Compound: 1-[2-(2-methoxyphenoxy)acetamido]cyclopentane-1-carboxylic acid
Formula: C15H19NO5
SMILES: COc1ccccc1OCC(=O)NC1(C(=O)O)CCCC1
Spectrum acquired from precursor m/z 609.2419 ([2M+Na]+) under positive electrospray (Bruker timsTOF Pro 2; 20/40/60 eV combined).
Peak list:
MODERATE (5–30 %): 205.0479
INTENSE (> 30 %): 316.1167 [C15H19NNaO5+]
Collision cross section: 238.3
